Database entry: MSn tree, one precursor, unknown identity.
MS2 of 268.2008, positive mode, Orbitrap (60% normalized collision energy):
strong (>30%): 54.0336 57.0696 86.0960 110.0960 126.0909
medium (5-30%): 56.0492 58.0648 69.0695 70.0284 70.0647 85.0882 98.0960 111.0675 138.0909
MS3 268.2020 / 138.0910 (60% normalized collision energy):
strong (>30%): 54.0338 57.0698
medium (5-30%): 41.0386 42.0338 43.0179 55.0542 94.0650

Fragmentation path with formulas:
C14H26N3O2+, minus C6H14N2O gives C8H12NO+
Selected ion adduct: [M+H]+. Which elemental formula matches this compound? C14H25N3O2. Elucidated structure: CC(C)C(C)(NCc1nc(C(C)(C)C)co1)C(N)=O.
